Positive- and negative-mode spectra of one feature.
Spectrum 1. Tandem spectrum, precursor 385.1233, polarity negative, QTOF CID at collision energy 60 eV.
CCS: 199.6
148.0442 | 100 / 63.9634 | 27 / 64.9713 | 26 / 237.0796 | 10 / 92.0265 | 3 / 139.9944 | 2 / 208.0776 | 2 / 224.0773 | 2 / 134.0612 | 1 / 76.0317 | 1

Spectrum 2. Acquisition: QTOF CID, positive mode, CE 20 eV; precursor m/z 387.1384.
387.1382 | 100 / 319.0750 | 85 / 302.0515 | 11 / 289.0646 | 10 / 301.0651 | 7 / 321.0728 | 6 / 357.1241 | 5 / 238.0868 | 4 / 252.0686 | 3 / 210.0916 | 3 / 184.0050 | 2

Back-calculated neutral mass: 386.1306 from 385.1233 as [M-H]-, 386.1311 from 387.1384 as [M+H]+.
formula: C20H22N2O4S
fragments: from the [M+H]+ precursor, 321.0728 C18H13N2O2S+, 319.0750 C15H15N2O4S+, 302.0515 C15H12NO4S+, 301.0651 C15H13N2O3S+, 289.0646 C14H13N2O3S+
smiles: O=C(Nc1ccc2c(c1)COC2)c1cccc(S(=O)(=O)NC2CCCC2)c1
